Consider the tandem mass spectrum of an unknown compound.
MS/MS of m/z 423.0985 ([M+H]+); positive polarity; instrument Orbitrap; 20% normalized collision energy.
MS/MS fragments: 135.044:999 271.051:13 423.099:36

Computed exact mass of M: 422.0912
Give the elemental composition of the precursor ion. C20H18F3N2O3S+
Fragment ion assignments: 135.044 C8H7O2+
Suggest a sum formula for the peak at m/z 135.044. C8H7O2+
Neutral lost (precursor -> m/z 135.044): C12H11F3N2OS
What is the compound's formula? C20H17F3N2O3S
From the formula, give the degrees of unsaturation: 12
Give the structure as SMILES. OCc1cnc(SCc2cccc(C(F)(F)F)c2)n1Cc1ccc2c(c1)OCO2
